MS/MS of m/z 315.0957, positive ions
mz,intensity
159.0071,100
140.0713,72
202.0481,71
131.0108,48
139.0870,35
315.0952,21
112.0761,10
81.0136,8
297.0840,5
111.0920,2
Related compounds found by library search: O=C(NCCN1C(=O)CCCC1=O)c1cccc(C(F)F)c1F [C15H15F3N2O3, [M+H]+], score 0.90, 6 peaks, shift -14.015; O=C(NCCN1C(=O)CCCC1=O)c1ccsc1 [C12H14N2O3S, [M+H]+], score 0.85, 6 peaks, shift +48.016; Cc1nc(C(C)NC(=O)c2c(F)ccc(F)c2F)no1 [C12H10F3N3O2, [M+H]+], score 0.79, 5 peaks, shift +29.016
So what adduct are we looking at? [M+H]+
Which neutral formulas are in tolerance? C14H13F3N2O3 (+1.9 ppm), C11H15ClN6O3 (-3.2 ppm), C19H16ClFO (+3.4 ppm); 64 CHNOPSFCl formulas within 10 ppm
From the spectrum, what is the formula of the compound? C14H13F3N2O3
Structure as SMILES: c1c(C(=O)NCCN2C(=O)CCCC2=O)cc(F)c(F)c1F
Which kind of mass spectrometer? Bruker timsTOF Pro 2
Collision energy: 20/40/60 eV combined
CCS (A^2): 166.8
